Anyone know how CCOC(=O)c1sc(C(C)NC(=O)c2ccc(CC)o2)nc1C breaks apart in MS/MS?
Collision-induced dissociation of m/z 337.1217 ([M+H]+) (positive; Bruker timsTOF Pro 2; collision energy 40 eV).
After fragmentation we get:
mz 123.045, rel_int 20, ion C7H7O2+
mz 126.038, rel_int 9, ion C6H8NS+
mz 170.028, rel_int 100, ion C7H8NO2S+
mz 198.059, rel_int 6, ion C9H12NO2S+
CCS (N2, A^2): 182.8
